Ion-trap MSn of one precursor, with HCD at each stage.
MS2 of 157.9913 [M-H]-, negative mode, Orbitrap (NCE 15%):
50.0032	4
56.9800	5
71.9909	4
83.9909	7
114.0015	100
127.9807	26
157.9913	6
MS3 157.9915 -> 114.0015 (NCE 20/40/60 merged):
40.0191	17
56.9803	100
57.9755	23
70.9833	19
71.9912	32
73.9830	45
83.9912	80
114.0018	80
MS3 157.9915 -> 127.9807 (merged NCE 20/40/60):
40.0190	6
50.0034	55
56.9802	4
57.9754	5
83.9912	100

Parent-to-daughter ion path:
C5H4NO3S- -(CO2)-> C4H4NOS-
C5H4NO3S- -(CH2O)-> C4H2NO2S-
1. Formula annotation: C5H5NO3S
2. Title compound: 2-(hydroxymethyl)thiazole-4-carboxylic acid
3. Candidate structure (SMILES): O=C(O)c1csc(CO)n1
